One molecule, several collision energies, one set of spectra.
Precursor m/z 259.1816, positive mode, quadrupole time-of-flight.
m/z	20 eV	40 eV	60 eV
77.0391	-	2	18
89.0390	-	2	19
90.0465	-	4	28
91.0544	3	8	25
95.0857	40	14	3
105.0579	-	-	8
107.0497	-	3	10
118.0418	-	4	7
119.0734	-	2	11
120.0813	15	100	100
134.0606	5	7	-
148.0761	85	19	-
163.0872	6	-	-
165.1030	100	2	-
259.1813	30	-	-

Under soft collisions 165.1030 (C9H13N2O+) leads; under hard collisions 120.0813 (C8H10N+) leads.
1. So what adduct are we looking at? [M+H]+
2. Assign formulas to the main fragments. 165.1030 C9H13N2O+, 148.0761 C9H10NO+, 120.0813 C8H10N+, 119.0734 C8H9N+, 95.0857 C7H11+, 91.0544 C7H7+, 90.0465 C7H6+, 89.0390 C7H5+
3. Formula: C16H22N2O
4. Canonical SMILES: c1cc(C(=O)NC)ccc1CNC12CCCCC1C2
